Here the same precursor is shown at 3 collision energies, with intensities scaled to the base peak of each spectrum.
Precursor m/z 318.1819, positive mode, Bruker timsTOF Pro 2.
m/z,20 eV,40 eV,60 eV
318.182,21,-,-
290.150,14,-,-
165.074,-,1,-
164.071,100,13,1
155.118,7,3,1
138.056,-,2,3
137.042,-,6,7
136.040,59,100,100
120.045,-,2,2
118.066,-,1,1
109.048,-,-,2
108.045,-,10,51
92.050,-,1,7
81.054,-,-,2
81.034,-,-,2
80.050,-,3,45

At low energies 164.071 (C9H10NO2+) dominates the spectrum; 136.040 (C7H6NO2+) does so at high energies.
{"adduct": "[M+H]+", "fragments": "290.150 C15H20N3O3+; 164.071 C9H10NO2+; 136.040 C7H6NO2+; 108.045 C6H6NO+; 80.050 C5H6N+", "formula": "C17H23N3O3", "smiles": "CCOc1nc(C)ccc1C(=O)N1CCCC2C(=O)N(C)CC21", "name": "(4aR,7aS)-1-(2-ethoxy-6-methylpyridine-3-carbonyl)-6-methyl-octahydro-1H-pyrrolo[3,4-b]pyridin-5-one"}
